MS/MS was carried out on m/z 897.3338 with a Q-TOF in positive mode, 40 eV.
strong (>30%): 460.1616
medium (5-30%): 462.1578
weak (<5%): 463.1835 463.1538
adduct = [2M+Na]+
formula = C21H28ClN3O5
rdbe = 9
